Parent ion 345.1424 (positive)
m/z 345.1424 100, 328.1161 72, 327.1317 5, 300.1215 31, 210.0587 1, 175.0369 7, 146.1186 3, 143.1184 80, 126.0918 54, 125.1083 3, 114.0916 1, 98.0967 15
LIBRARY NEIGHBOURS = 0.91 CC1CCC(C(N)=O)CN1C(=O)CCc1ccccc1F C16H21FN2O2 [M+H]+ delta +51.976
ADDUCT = [M+H]+
CANDIDATE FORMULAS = C12H25ClN2O7 (+0.3 ppm), C16H19F3N2O3 (+1.0 ppm), C12H29N2O3PS2 (-1.7 ppm), C10H22ClFN6O4 (-6.9 ppm); 70 CHNOPSFCl formulas within 10 ppm
FORMULA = C16H19F3N2O3
FRAGMENTS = 328.1161 C16H17F3NO3+; 300.1215 C15H17F3NO2+; 143.1184 C7H15N2O+; 126.0918 C7H12NO+; 98.0967 C6H12N+
SMILES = CC1CCC(C(N)=O)CN1C(=O)Cc1ccc(OC(F)(F)F)cc1
INSTRUMENT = Bruker timsTOF Pro 2
COLLISION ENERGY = 20 eV
CCS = 175.7
